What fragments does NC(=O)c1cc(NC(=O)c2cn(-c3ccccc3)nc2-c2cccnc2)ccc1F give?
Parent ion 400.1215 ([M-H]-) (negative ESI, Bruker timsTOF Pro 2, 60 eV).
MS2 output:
#m/e,rel_int,Annotation
92.0513,5,
116.0130,7,C7H2NO-
116.0514,100,
136.0206,8,C7H3FNO-
141.0457,11,C9H5N2-
143.0620,42,
144.0553,2,C8H6N3-
153.0469,5,C7H6FN2O-
218.0704,2,C14H8N3-
220.0829,2,
220.0925,3,
